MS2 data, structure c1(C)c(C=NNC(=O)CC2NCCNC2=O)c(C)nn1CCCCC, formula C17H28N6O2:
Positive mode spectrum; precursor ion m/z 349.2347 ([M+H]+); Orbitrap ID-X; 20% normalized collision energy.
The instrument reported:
71.0603(10)(C3H7N2+) 99.0553(9)(C4H7N2O+) 141.0659(8)(C6H9N2O2+) 209.1762(100)(C11H21N4+) 251.1867(10)(C13H23N4O+) 289.1663(8)(C15H21N4O2+) 321.2401(3)(C16H29N6O+) 349.2348(36)(C17H29N6O2+)
